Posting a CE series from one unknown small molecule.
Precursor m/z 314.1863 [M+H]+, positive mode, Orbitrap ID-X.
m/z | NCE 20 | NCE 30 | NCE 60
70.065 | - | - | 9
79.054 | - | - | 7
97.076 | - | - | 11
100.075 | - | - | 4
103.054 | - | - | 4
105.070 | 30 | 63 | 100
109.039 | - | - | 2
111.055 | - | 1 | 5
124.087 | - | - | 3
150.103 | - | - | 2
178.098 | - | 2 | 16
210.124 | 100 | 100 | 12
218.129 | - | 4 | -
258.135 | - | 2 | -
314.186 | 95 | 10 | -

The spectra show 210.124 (C10H16N3O2+) as the strongest signal at low energy, with 105.070 (C8H9+) taking its place at high energy.
FRAGMENTS	210.124 C10H16N3O2+, 178.098 C9H12N3O+, 105.070 C8H9+, 97.076 C5H9N2+
FORMULA	C18H23N3O2
SMILES	COCc1cc(=O)n(Cc2ccccc2C)c(N2CCCC2)n1
